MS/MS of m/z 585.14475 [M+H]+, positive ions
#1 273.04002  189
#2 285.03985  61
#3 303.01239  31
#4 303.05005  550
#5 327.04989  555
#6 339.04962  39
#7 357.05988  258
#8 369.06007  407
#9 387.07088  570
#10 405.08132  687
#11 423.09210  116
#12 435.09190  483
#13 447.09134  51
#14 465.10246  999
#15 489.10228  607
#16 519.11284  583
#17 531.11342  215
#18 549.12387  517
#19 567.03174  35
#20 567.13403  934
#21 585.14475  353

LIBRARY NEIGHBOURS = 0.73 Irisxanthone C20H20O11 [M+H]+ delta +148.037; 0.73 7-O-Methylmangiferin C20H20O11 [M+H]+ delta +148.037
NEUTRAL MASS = 584.1377
FORMULA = C25H28O16
FRAGMENTS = 567.13403 C25H27O15+; 465.10246 C21H21O12+; 405.08132 C19H17O10+
CLASS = Organoheterocyclic compounds > Benzopyrans
GROUPS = phenol, alcohol, glycoside, benzene ring
SMILES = O=c1c2cc(OC3OC(CO)C(O)C(O)C3O)c(O)cc2oc2cc(O)c(C3OC(CO)C(O)C(O)C3O)c(O)c12
NAME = Neomangiferin
MAIN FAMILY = Gentianaceae
INSTRUMENT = Orbitrap ID-X
COLLISION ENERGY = 20% (normalized)
